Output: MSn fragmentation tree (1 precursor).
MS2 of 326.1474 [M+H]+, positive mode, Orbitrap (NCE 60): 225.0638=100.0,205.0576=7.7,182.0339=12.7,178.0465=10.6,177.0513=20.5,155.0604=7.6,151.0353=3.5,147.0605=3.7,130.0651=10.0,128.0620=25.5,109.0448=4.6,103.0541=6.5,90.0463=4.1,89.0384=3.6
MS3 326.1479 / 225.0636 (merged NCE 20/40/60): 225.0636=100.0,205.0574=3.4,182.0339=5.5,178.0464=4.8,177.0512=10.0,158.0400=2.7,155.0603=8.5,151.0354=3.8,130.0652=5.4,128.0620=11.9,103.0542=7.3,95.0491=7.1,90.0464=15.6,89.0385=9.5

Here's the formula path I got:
C16H19F3N3O+, minus C5H11NO gives C11H8F3N2+
1. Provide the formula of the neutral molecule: C16H18F3N3O
2. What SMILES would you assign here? FC(F)(F)c1ccn(-c2ccc(CNC3CCOCC3)cc2)n1
